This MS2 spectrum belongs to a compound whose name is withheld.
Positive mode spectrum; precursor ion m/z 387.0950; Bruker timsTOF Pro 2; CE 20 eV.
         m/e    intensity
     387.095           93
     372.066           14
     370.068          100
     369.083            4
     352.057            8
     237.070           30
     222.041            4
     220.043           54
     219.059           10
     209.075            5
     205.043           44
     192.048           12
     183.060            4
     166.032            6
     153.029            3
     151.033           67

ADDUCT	[M+H]+
FORMULA	C18H18N4O2S2
SMILES	CC(Sc1nc2ccccc2[nH]1)C(=O)Nc1sc2c(c1C(N)=O)CCC2
